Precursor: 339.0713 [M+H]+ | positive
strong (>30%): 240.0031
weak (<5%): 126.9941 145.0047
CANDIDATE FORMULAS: C17H11FN4OS (+0.8 ppm), C13H14ClF3N2O3 (-1.4 ppm), C16H13ClF2N2O2 (+2.0 ppm); 52 CHNOPSFCl formulas within 5 ppm
FORMULA: C13H14ClF3N2O3
FRAGMENTS: 240.0031 C8H6ClF3NO2+
NAME: N-(sec-butyl)-N'-[5-chloro-2-(trifluoromethyl)-1,3-benzodioxol-2-yl]urea
SMILES: FC(F)(F)C1(NC(=O)NC(C)CC)Oc2ccc(Cl)cc2O1
INSTRUMENT: Orbitrap ID-X
COLLISION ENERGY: 15% (normalized)
